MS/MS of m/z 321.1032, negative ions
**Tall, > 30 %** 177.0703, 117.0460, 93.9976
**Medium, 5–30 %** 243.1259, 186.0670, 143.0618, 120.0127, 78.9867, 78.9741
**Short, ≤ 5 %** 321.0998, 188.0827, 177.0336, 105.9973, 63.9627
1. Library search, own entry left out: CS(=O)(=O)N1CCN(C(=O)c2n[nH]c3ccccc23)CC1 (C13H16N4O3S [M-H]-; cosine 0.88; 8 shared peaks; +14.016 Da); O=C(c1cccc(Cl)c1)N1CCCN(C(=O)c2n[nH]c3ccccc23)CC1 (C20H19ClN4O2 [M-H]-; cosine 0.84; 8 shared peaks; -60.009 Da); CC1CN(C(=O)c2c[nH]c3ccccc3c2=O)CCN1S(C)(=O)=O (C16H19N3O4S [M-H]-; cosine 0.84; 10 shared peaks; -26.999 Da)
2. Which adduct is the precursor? [M-H]-
3. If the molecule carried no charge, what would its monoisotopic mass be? 322.1100
4. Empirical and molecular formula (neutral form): C14H18N4O3S
5. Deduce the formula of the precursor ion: C14H17N4O3S-
6. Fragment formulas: 177.0703 C6H13N2O2S-, 117.0460 C7H5N2-, 93.9976 CH4NO2S-
7. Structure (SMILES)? CS(=O)(=O)N1CCCN(C(=O)c2n[nH]c3ccccc23)CC1
8. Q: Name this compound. 3-(4-methanesulfonyl-1,4-diazepane-1-carbonyl)-1H-indazole
9. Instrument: Bruker timsTOF Pro 2
10. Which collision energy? 40 eV
11. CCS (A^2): 170.9
